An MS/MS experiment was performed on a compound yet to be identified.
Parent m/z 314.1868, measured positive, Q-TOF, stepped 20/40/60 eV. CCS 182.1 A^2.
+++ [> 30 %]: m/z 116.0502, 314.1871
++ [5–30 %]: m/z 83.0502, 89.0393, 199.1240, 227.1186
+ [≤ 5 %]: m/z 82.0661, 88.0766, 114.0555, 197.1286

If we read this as [M+H]+, the neutral should be 314.1868 - 1.0073 = 313.1795 Da.
My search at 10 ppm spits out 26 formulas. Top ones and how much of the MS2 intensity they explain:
C11H23N9S -0.6 ppm, 61%
C18H23N3O2 +1.6 ppm, 100%
C11H20FN9O +6.5 ppm, 99%
Equal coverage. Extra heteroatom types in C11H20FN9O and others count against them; C18H23N3O2 stands (+1.6 ppm, RDBE 9).
MS2 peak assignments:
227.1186 C14H15N2O+, loss of morpholine (C4H9NO)
199.1240 C13H15N2+, loss of C5H9NO2
116.0502 C8H6N+, loss of C10H18N2O2
89.0393 C7H5+, loss of C11H19N3O2
88.0766 C4H10NO+, loss of C14H14N2O
83.0502 C5H7O+, loss of C13H17N3O
Bond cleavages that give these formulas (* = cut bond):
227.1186 *C(=O)C1CN(Cc2ccc(C#N)cc2)CC1C
199.1240 *C1CN(Cc2ccc(C#N)cc2)CC1C
116.0502 *Cc1ccc(C#N)cc1
89.0393 *Cc1ccc(*)cc1
Record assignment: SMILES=CC1CN(Cc2ccc(C#N)cc2)CC1C(=O)N1CCOCC1; formula=C18H23N3O2
